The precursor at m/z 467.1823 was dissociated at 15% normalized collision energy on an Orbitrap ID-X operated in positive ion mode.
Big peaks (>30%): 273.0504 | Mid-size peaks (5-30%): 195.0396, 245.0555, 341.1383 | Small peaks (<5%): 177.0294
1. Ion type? [M+H]+
2. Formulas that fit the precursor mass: C21H33F2O5PS (-0.9 ppm), C25H26N2O7 (+2.2 ppm), C15H33ClF2N6O2S2 (-2.7 ppm), C19H27N6O6P (+4.4 ppm); 137 CHNOPSFCl formulas within 5 ppm
3. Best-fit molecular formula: C25H26N2O7
4. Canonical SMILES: COc1cc(C2C(C(=O)c3ccco3)=C(O)C(=O)N2c2cc(C)on2)ccc1OCCC(C)C
